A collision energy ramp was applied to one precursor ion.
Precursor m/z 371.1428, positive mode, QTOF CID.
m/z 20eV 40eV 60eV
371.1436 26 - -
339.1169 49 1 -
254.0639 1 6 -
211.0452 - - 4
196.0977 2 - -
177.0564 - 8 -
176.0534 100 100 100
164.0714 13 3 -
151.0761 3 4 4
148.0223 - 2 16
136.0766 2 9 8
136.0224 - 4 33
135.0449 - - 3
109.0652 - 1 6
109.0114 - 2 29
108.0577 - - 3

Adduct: [M+H]+
Fragments: 339.1169 C19H19N2O2S+; 176.0534 C10H10NS+; 164.0714 C9H10NO2+; 136.0224 C7H6NS+
Formula: C20H22N2O3S
Smiles: COc1cccc(C(OC)C(=O)NC(C)(C)c2nc3ccccc3s2)c1
